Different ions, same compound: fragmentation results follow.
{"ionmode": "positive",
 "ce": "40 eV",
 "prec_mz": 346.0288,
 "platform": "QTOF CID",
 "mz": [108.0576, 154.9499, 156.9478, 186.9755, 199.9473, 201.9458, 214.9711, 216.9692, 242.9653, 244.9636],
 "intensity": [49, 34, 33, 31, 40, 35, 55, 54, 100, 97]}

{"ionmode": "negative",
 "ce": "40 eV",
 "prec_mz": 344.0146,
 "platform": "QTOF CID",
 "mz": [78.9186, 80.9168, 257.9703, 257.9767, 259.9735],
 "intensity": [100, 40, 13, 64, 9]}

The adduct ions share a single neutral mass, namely 345.0215 from 346.0288 as [M+H]+; 345.0219 from 344.0146 as [M-H]-.
Question: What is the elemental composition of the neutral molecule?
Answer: C13H16BrNO5
Question: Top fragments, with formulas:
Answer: from the [M-H]- precursor, 257.9767 C9H9BrNO3-; 78.9186 Br-
Question: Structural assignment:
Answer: COc1cc(C(=O)NCC(C)C(=O)O)cc(OC)c1Br
Question: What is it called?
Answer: 3-[(4-bromo-3,5-dimethoxyphenyl)formamido]-2-methylpropanoic acid
